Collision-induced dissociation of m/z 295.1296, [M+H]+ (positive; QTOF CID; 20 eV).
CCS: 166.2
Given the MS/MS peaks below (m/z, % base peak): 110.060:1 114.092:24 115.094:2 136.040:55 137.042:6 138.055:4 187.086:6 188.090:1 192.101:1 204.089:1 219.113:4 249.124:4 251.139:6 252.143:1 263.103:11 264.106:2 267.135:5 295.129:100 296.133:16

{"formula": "C14H18N2O5", "precursor_ion": "C14H19N2O5+", "fragments": "263.103 C13H15N2O4+, 136.040 C7H6NO2+, 114.092 C6H12NO+", "neutral_losses": "CH4O (methanol) to 263.103", "smiles": "COc1ccc(C(=O)N2CCCC2(COC)C(=O)O)cn1", "name": "2-(methoxymethyl)-1-(6-methoxypyridine-3-carbonyl)pyrrolidine-2-carboxylic acid"}
